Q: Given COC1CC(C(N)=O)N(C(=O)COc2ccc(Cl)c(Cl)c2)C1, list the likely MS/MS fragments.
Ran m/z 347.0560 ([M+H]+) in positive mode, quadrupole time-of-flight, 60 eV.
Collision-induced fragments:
80.050 3 C5H6N+
108.984 20 C6H2Cl+
111.000 33 C6H4Cl+
112.008 6 C6H5Cl+
139.006 3
144.961 100 C6H3Cl2+
146.977 16 C6H5Cl2+
172.967 23
174.972 14 C7H5Cl2O+
Ion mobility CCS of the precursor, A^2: 173.0
